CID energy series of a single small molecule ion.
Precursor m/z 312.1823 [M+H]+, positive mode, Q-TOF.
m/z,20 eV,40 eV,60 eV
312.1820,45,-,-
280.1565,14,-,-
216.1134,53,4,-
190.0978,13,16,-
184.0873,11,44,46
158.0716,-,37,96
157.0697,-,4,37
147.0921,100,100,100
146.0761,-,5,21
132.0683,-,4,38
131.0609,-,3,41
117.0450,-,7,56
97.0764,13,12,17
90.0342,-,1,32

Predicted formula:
C17H21N5O
Propose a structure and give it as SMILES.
COC1CC(c2nc(C)c(C)[nH]2)N(c2ccc(C#N)c(C)n2)C1
